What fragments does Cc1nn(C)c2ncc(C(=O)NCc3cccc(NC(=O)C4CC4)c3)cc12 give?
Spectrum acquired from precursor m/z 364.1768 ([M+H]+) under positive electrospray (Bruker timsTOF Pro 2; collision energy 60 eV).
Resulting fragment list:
Strong [> 30 %]: 91.0543 [C7H7+] 106.0656 [C7H8N+] 130.0655 [C9H8N+] 131.0732 [C9H9N+] 132.0452 [C8H6NO+] 146.0604 [C9H8NO+] 146.0719 [C8H8N3+] 174.0670 [C9H8N3O+]
